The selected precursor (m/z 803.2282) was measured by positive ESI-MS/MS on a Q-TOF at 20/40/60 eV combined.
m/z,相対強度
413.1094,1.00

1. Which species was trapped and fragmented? [2M+Na]+
2. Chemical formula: C20H17F3N2O3
